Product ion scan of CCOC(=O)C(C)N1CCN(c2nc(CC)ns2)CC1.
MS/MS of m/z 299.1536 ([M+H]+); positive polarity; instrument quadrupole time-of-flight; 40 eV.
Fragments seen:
70.066=20
74.007=5
88.022=8
94.066=6
96.081=29
100.022=15
101.018=18
111.092=14
115.033=5
116.071=10
127.033=69
130.044=8
138.103=29
156.059=100
182.075=56
225.117=45
